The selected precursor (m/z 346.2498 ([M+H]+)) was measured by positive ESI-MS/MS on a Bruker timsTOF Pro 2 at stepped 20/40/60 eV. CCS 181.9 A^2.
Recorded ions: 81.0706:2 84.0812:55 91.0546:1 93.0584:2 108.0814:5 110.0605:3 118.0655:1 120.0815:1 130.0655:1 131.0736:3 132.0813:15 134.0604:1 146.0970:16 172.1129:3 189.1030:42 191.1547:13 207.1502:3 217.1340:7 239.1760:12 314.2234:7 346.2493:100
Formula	C20H31N3O2
Smiles	COC1CCCCC1NC(=O)N1CCC(N(C)c2ccccc2)CC1
Name	N-(2-methoxycyclohexyl)-4-[methyl(phenyl)amino]piperidine-1-carboxamide
